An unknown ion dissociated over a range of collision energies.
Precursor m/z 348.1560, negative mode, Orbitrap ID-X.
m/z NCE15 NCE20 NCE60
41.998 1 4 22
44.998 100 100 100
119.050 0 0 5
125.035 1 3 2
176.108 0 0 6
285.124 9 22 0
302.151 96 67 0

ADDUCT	[M+HCOO]-
FRAGMENTS	302.151 C16H20N3O3-; 285.124 C16H17N2O3-; 41.998 CNO-
FORMULA	C16H21N3O3
SMILES	NC(=O)NC1(C(=O)N2CCC(c3ccc(O)cc3)CC2)CC1
